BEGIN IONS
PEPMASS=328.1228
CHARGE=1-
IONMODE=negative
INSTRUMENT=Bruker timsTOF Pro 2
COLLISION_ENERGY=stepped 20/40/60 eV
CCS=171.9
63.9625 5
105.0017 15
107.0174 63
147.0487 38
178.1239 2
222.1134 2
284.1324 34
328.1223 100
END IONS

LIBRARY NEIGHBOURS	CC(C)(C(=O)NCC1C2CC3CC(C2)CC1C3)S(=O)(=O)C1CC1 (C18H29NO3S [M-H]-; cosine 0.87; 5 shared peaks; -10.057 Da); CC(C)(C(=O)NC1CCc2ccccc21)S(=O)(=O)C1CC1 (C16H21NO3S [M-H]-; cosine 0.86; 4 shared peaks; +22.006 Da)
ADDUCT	[M-H]-
NEUTRAL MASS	329.1297
CANDIDATE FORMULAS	C15H23NO5S (+1.2 ppm), C13H17F6N3 (-7.9 ppm), C15H20FNO6 (+7.9 ppm), C13H22F3NO3S (+8.6 ppm); 45 CHNOPSFCl formulas within 10 ppm
FORMULA	C15H23NO5S
FRAGMENTS	284.1324 C14H22NO3S-; 147.0487 C6H11O2S-; 107.0174 C3H7O2S-; 105.0017 C3H5O2S-; 63.9625 O2S-
NAME	rac-(3aR,6aS)-1-[2-(cyclopropanesulfonyl)-2-methylpropanoyl]-octahydrocyclopenta[b]pyrrole-3a-carboxylic acid
SMILES	CC(C)(C(=O)N1CCC2(C(=O)O)CCCC12)S(=O)(=O)C1CC1
